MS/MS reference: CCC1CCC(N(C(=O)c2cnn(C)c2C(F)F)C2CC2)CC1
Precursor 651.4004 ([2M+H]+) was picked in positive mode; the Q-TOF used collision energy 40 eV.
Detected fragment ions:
s [>30%] | 159.036 [C6H5F2N2O+] 216.095 [C9H12F2N3O+]
m [5-30%] | 196.087 196.093
Collision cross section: 248.3
